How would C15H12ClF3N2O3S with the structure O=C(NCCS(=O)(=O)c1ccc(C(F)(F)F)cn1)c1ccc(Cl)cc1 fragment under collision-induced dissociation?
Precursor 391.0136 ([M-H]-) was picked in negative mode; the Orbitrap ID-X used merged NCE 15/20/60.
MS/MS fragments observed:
# Product m/z, I(rel), ion
41.9983, 50, CNO-
111.0006, 41, C6H4Cl-
154.9899, 31, 
161.0331, 48, 
162.0171, 62, 
187.0120, 210, 
299.0192, 1000, 
